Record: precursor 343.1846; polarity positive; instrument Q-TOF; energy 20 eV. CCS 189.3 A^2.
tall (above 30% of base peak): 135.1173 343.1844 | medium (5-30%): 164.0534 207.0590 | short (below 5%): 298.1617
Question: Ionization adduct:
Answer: [M+H]+
Question: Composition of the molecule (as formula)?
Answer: C20H26N2OS
Question: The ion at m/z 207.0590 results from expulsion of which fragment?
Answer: C10H16
Question: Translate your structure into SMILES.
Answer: O=C(CN1CCSc2ccccc21)NC12CC3CC(CC(C3)C1)C2
Question: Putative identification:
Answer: N-(adamantan-1-yl)-2-(3,4-dihydro-2H-1,4-benzothiazin-4-yl)acetamide
